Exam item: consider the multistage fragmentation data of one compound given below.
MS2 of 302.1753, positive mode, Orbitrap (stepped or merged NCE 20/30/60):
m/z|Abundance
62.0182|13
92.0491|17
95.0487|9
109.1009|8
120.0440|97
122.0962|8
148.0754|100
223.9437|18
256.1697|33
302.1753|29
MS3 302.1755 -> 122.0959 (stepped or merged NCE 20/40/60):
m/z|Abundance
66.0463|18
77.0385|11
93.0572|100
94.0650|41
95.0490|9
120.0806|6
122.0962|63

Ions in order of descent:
C18H24NO3+ -(C10H12O3)-> C8H12N+
How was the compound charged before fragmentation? [M+H]+
Assigned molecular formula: C18H23NO3
SMILES: CCN(C(=O)C12CCC(C)(C(=O)O1)C2(C)C)c1ccccc1
So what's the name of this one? N-ethyl-4,7,7-trimethyl-3-oxo-N-phenyl-2-oxabicyclo[2.2.1]heptane-1-carboxamide
